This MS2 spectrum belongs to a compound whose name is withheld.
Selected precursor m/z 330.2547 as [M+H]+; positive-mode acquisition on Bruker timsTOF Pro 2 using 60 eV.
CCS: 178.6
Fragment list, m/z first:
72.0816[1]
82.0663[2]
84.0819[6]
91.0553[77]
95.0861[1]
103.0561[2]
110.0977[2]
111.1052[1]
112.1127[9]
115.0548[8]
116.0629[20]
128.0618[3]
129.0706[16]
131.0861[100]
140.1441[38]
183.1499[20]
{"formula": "C20H31N3O", "smiles": "C1(CCNC(=O)NC2CCCc3ccccc32)CCN(CC)CC1", "name": "3-[2-(1-ethylpiperidin-4-yl)ethyl]-1-(1,2,3,4-tetrahydronaphthalen-1-yl)urea"}
